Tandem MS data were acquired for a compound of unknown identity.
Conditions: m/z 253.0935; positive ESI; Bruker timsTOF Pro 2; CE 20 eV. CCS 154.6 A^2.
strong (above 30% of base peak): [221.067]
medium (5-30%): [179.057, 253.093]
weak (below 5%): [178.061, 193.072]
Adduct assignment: [M+H]+. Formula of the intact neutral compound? C10H12N4O4. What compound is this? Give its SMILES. COC(=O)CCc1nc2c([nH]1)c(=O)[nH]c(=O)n2C. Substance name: methyl 3-(3-methyl-2,6-dioxo-2,3,6,7-tetrahydro-1H-purin-8-yl)propanoate.
